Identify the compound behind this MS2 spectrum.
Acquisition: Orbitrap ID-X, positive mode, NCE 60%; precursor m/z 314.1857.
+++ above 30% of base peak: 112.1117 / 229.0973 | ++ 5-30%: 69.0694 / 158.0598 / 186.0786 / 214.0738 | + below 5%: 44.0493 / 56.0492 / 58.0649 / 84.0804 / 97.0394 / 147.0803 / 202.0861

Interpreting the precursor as [M+H]+ gives M = 314.1857 - 1.0073, i.e. 313.1784 Da.
Candidate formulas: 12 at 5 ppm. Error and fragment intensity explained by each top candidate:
C15H27ClF3N 0.0 ppm, 87%
C10H27N5O4S +0.2 ppm, 90%
C18H23N3O2 -1.9 ppm, 100%
C11H23N9S -4.1 ppm, 86%
Highest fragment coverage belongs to C18H23N3O2, which deviates by -1.9 ppm and has RDBE 9.
Sub-formulas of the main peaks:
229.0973 C13H13N2O2+, loss of piperidine (C5H11N)
214.0738 C12H10N2O2+, loss of C6H14N
186.0786 C11H10N2O+, loss of C7H14NO
112.1117 C7H14N+, loss of C11H10N2O2
84.0804 C5H10N+, loss of C13H14N2O2; tetrahydropyridinium (piperidine type)
69.0694 C5H9+, loss of C13H15N3O2
56.0492 C3H6N+, loss of C15H18N2O2
For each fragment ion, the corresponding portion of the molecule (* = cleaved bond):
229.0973 *CCn1cnc(-c2ccc(OC)cc2)cc1=O
214.0738 *Cn1cnc(-c2ccc(OC)cc2)cc1=O
186.0786 *Cn1cnc(-c2ccc(*)cc2)cc1=O
112.1117 *CCN1CCCCC1
Identified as COc1ccc(-c2cc(=O)n(CCN3CCCCC3)cn2)cc1 (molecular formula C18H23N3O2).
